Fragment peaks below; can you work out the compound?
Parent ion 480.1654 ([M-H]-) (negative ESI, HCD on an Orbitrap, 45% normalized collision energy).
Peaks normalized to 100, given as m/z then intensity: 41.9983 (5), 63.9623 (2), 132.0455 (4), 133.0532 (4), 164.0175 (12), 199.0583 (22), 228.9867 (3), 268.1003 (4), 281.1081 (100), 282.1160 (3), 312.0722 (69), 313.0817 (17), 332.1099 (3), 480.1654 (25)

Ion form [M-H]-; neutral M computed as 480.1654 + 1.0073 = 481.1727.
At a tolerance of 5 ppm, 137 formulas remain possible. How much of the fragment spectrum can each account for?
C14H27F4N7O5S -0.8 ppm, 97%
C19H24FN7O7 +1.1 ppm, 98%
C27H31NO3S2 -3.9 ppm, 100%
Both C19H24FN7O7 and C27H31NO3S2 rationalize the MS/MS pattern to the same extent, and the correct formula is C27H31NO3S2 (-3.9 ppm, RDBE 13).
Interpreting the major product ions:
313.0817 C14H19NO3S2-, loss of C13H11
312.0722 C14H18NO3S2-, loss of C13H12
281.1081 C14H19NO3S-, loss of C13H11S
199.0583 C13H11S-, loss of C14H19NO3S
164.0175 C8H6NOS-, loss of C19H24O2S
132.0455 C8H6NO-, loss of C19H24O2S2
41.9983 CNO-, loss of C26H30O2S2; cyanate
Cleavage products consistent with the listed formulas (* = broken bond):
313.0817 *SCc1ccc(C(=O)NS(=O)(=O)CCCCCC)cc1
312.0722 *SCc1ccc(C(=O)NS(=O)(=O)CCCCCC)cc1
281.1081 *Cc1ccc(C(=O)NS(=O)(=O)CCCCCC)cc1
199.0583 *SCc1ccc(-c2ccccc2)cc1
The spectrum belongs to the C27H31NO3S2 compound CCCCCCS(=O)(=O)NC(=O)c1ccc(CSCc2ccc(-c3ccccc3)cc2)cc1.
